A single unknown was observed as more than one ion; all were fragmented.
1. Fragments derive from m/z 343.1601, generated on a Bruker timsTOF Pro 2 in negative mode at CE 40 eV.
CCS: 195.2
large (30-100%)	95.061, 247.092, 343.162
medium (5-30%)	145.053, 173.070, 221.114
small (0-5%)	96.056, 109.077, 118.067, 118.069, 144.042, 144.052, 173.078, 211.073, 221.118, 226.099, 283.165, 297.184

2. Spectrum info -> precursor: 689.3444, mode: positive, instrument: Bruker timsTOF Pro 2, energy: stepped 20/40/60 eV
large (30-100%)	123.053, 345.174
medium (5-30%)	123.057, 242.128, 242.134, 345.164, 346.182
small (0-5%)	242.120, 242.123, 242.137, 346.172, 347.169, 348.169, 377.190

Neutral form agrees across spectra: 344.1674 from 343.1601 as [M-H]-, 344.1686 from 689.3444 as [2M+H]+.
Formula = C18H24N4OS
Fragments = from the [M-H]- precursor, 173.070 C10H9N2O-; 95.061 C5H7N2-
Smiles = Cc1ccc(CN2CCSCC2)cc1NC(=O)c1cnn(C)c1C
Name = 1,5-dimethyl-N-{2-methyl-5-[(thiomorpholin-4-yl)methyl]phenyl}-1H-pyrazole-4-carboxamide
